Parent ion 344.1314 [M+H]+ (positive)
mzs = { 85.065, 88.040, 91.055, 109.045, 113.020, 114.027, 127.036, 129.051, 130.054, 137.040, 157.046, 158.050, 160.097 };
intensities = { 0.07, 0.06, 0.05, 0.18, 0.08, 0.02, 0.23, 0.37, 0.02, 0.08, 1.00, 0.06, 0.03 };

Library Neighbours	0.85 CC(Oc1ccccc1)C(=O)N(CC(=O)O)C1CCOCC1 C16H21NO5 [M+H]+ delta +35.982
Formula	C16H19F2NO5
Fragments	157.046 C8H7F2O+; 129.051 C7H7F2+; 127.036 C7H5F2+
Smiles	CC(Oc1ccc(F)c(F)c1)C(=O)N(CC(=O)O)C1CCOCC1
Name	2-[2-(3,4-difluorophenoxy)-N-(oxan-4-yl)propanamido]acetic acid
Instrument	Bruker timsTOF Pro 2
Collision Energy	40 eV
Ccs	177.2
